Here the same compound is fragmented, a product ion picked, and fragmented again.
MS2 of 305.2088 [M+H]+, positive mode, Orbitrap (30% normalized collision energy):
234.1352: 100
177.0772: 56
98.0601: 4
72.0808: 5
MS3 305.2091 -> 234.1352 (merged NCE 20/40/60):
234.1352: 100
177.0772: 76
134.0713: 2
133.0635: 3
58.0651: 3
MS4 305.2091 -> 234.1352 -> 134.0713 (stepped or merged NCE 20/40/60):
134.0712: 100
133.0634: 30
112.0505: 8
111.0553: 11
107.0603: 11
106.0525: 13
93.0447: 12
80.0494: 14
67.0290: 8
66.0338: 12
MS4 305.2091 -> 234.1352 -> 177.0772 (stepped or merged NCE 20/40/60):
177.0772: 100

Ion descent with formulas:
C15H25N6O+ -(C4H9N)-> C11H16N5O+ -(C4H8N2O)-> C7H8N3+
C15H25N6O+ -(C4H9N)-> C11H16N5O+ -(C3H7N)-> C8H9N4O+
Suggest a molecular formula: C15H24N6O
Report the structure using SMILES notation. CN1CCN(c2nccc(CNC(=O)N3CCCC3)n2)CC1
